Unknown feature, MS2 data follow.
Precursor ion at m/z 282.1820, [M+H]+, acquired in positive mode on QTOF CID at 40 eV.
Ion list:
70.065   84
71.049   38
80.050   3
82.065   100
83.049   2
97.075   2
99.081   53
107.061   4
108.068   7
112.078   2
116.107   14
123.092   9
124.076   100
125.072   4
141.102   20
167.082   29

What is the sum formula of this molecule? C14H23N3O3
Which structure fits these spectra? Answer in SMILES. CCOC1CC(NC(=O)NCCc2c(C)noc2C)C1
